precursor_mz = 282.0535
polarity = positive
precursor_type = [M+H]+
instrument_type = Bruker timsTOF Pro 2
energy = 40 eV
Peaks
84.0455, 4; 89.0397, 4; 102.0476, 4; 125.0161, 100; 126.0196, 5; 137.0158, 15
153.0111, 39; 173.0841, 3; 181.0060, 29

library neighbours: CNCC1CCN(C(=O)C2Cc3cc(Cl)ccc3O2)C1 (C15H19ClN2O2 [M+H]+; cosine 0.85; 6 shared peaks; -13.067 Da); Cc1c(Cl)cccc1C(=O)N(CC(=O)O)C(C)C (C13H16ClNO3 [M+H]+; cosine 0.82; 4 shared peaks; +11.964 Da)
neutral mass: 281.0455
candidate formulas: C10H13ClFNO5 (-1.4 ppm), C13H12ClNO4 (+2.6 ppm), C17H6F3N (+3.5 ppm); 45 CHNOPSFCl formulas within 10 ppm
formula: C13H12ClNO4
smiles: O=C(NC1(C(=O)O)CC1)C1Cc2cc(Cl)ccc2O1
name: 1-(5-chloro-2,3-dihydro-1-benzofuran-2-amido)cyclopropane-1-carboxylic acid
